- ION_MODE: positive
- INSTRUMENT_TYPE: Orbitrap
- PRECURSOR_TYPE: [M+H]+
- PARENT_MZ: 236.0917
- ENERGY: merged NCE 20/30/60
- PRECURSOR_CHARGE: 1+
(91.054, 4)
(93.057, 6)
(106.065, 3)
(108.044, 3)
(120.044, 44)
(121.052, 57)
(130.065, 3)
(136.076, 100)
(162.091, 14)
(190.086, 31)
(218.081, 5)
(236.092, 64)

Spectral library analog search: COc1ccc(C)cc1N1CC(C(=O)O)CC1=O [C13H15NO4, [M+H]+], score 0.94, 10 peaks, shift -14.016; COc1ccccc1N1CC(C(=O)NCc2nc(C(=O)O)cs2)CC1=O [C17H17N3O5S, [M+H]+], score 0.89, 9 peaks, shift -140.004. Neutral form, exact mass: 235.0845. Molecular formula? C12H13NO4. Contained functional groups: carboxylic acid, lactam, methoxy, benzene ring. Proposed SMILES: COc1ccccc1N1CC(C(=O)O)CC1=O.
